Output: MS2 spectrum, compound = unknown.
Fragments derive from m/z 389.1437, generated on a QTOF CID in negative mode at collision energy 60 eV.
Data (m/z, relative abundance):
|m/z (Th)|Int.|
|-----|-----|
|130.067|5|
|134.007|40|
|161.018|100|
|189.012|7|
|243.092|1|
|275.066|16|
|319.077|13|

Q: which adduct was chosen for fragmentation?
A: [M-H]-
Q: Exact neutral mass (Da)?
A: 390.1514
Q: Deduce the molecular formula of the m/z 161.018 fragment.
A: C8H5N2S-
Q: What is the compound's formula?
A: C22H22N4OS
Q: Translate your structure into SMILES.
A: CN(Cc1ccc2nc(NC(=O)c3cn(C)c4ccccc34)sc2c1)C1CC1
Q: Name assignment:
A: N-(6-{[cyclopropyl(methyl)amino]methyl}-1,3-benzothiazol-2-yl)-1-methyl-1H-indole-3-carboxamide
